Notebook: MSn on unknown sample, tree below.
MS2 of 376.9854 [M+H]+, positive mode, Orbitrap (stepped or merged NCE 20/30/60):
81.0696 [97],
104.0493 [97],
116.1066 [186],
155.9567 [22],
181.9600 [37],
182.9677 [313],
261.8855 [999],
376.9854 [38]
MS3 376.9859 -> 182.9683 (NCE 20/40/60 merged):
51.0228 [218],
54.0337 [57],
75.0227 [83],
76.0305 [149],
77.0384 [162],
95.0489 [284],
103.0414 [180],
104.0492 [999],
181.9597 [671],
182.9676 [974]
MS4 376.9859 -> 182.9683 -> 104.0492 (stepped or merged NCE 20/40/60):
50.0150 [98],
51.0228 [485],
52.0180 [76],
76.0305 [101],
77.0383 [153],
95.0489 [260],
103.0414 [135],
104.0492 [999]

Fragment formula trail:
C13H19Br2N2O+ -(C6H13BrNO)-> C7H6BrN+
1. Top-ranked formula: C13H18Br2N2O
2. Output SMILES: Nc1c(Br)cc(Br)cc1CNC1CCC(O)CC1
